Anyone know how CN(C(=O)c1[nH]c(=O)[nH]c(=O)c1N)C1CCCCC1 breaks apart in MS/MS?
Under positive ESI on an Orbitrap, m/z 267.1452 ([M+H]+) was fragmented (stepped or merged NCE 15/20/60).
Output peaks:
185.0670:999[C6H9N4O3+] 126.0297:370[C4H4N3O2+] 55.0541:213[C4H7+] 267.1455:142[C12H19N4O3+] 55.0290:98 70.0398:94 168.0404:90[C6H6N3O3+] 83.0853:82[C6H11+] 167.0565:38[C6H7N4O2+] 83.0238:30[C3H3N2O+] 140.0454:23[C5H6N3O2+] 109.0031:23[C4HN2O2+]
